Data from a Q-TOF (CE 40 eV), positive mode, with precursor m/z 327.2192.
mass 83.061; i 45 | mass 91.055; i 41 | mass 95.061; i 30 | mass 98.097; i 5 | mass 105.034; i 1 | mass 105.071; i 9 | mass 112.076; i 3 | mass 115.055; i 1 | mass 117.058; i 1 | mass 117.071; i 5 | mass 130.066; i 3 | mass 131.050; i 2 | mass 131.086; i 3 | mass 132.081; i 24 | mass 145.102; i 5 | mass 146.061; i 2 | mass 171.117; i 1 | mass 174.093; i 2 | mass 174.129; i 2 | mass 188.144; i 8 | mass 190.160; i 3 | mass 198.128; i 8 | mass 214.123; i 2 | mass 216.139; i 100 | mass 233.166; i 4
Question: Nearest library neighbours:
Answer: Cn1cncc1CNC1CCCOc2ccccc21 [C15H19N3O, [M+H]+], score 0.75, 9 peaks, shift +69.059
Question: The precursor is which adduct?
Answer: [M+H]+
Question: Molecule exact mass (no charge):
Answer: 326.2107
Question: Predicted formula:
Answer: C19H26N4O
Question: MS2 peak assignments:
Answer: 216.139 C14H18NO+; 91.055 C7H7+; 83.061 C4H7N2+
Question: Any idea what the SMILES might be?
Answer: Cc1n[nH]cc1CNC(=O)N1CCC(C)(C)C(c2ccccc2)C1
Question: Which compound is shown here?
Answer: 4,4-dimethyl-N-[(3-methyl-1H-pyrazol-4-yl)methyl]-3-phenylpiperidine-1-carboxamide
